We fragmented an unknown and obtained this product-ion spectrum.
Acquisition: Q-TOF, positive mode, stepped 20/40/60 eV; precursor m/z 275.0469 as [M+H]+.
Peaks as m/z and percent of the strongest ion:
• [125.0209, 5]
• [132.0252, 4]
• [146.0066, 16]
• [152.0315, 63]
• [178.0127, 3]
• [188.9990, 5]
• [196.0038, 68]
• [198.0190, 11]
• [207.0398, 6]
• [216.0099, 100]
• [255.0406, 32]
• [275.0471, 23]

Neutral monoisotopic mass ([M+H]+): 275.0469 - 1.0073 = 274.0396 Da
formula_candidates=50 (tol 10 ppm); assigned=C11H9F3N2OS; error=+3.1 ppm; rdbe=7
The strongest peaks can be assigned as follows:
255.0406 C11H9F2N2OS+, loss of hydrogen fluoride (FH)
216.0099 C9H5F3NS+, loss of C2H5NO
188.9990 C8H4F3S+, loss of C3H6N2O
178.0127 C9H5FNS+, loss of C2H5F2NO
Answer: C11H9F3N2OS, CNC(=O)CSc1ccc(C#N)c(C(F)(F)F)c1
